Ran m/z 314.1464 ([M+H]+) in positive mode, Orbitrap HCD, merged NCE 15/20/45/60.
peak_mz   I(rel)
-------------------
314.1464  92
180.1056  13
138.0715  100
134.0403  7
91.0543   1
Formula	C18H17F2N3
Rdbe	11
Groups	tertiary amine; aniline nitrogen; nitrile; benzene ring; piperazine; aryl fluoride
Smiles	c1(C#N)ccc(CN2CCN(c3ccccc3F)CC2)c(F)c1
